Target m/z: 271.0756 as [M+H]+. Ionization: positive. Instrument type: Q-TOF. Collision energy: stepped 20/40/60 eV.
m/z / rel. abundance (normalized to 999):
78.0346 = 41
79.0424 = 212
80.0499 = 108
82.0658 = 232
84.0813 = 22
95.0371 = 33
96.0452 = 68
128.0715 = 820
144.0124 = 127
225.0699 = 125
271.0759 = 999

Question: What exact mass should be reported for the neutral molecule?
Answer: 270.0674
Question: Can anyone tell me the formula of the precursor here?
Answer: C11H15N2O4S+
Question: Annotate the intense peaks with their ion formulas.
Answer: 225.0699 C10H13N2O2S+, 144.0124 C5H6NO2S+, 128.0715 C6H10NO2+, 96.0452 C5H6NO+, 82.0658 C5H8N+, 80.0499 C5H6N+, 79.0424 C5H5N+, 78.0346 C5H4N+
Question: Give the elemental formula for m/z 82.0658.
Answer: C5H8N+
Question: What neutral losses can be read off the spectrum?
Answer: CH2O2 (formic acid (or H2O + CO)) to 225.0699
Question: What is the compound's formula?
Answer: C11H14N2O4S
Question: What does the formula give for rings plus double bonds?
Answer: 6
Question: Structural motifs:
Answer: carboxylic acid; sulfonamide; pyridine; pyrrolidine
Question: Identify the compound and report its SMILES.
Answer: CC1CCC(C(=O)O)N1S(=O)(=O)c1cccnc1
Question: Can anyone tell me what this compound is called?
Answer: rac-(2R,5R)-5-methyl-1-(pyridine-3-sulfonyl)pyrrolidine-2-carboxylic acid
